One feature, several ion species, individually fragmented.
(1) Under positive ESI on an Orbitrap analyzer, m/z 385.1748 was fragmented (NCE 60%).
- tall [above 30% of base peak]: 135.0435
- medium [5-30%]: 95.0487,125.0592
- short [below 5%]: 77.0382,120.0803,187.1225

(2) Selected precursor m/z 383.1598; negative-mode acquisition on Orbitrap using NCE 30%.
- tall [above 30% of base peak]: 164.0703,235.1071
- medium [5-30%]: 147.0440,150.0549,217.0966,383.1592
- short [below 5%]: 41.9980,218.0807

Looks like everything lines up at 384.1675 from 385.1748 as [M+H]+, 384.1671 from 383.1598 as [M-H]- neutral.
- State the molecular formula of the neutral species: C21H24N2O5
- Exercise: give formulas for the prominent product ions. from the [M+H]+ precursor, 187.1225 C12H15N2+, 135.0435 C8H7O2+, 120.0803 C8H10N+, 95.0487 C6H7O+
- Proposed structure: COc1ccc(C(=O)NCCCC(=O)NC(Cc2ccccc2)C(=O)O)cc1
